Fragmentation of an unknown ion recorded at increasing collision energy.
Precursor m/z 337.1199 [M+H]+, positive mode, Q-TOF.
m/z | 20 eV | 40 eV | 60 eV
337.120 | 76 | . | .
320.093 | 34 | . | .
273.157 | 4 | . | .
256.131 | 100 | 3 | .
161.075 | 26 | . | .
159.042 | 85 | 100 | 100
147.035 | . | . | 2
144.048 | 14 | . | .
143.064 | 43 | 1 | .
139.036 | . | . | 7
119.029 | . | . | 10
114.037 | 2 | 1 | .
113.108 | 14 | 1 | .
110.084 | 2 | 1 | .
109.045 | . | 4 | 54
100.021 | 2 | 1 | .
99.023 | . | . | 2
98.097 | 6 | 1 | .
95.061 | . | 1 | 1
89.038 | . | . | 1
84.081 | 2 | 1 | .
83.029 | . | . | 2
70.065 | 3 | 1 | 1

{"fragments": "320.093 C14H17F3NO2S+; 161.075 C6H13N2OS+; 159.042 C8H6F3+; 113.108 C6H13N2+; 109.045 C7H6F+", "formula": "C14H19F3N2O2S", "smiles": "FC(F)(F)c1cccc(CS(=O)(=O)N2CCC(N)CC2C)c1"}
